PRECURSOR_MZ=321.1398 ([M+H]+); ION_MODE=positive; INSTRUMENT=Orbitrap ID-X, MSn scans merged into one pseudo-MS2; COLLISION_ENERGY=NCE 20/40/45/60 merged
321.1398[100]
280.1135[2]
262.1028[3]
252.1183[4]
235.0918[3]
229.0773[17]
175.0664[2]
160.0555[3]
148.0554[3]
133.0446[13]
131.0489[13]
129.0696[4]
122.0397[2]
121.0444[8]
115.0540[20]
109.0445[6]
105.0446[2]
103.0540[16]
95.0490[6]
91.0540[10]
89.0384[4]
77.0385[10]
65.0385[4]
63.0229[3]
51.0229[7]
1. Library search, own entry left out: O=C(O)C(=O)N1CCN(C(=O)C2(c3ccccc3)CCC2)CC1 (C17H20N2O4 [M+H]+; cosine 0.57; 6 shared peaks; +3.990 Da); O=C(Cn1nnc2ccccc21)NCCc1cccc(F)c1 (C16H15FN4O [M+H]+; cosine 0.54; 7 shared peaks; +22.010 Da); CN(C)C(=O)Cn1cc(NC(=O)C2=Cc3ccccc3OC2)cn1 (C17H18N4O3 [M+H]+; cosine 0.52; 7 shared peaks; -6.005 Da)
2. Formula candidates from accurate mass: C20H17FN2O (+0.1 ppm), C11H23ClF2N2O4 (+3.4 ppm), C23H16N2 (+3.7 ppm), C9H20ClF3N6O (-4.4 ppm), C12H24N4O2S2 (-4.8 ppm); 24 CHNOPSFCl formulas within 5 ppm
3. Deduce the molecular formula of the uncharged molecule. C20H17FN2O
4. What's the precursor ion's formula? C20H18FN2O+
5. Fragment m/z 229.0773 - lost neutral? C7H8
6. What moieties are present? benzene ring; aryl fluoride
7. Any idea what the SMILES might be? c1cc(C2=Nc3c(C)noc3CC(c3ccccc3)C2)ccc1F
